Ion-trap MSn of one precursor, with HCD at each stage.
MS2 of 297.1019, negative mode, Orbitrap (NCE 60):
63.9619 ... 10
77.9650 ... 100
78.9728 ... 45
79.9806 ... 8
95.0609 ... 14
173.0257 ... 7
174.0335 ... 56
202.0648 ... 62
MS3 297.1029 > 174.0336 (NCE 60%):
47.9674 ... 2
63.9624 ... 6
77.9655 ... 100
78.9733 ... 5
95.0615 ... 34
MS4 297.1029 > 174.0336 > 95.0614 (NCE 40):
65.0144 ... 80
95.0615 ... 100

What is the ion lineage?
C12H17N4O3S- -(C7H9NO)-> C5H8N3O2S- -(HNO2S)-> C5H7N2-
Adduct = [M-H]-
Formula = C12H18N4O3S
Smiles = c1oncc1CCNS(=O)(=O)c1c(C)nn(CC)c1C
